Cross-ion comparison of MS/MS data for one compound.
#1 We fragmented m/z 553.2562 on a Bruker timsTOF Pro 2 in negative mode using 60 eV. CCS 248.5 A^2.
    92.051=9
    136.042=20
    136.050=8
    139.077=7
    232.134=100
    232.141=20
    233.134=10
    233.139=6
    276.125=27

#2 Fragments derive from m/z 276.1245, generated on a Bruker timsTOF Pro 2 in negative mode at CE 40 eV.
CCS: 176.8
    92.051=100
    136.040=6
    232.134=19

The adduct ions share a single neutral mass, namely 277.1317 from 553.2562 as [2M-H]-, 277.1318 from 276.1245 as [M-H]-.
{"formula": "C15H19NO4", "fragments": "from the [M-H]- precursor, 232.134 C14H18NO2-, 136.040 C7H6NO2-, 92.051 C6H6N-", "smiles": "O=C(CCC1CCOCC1)Nc1ccc(C(=O)O)cc1"}
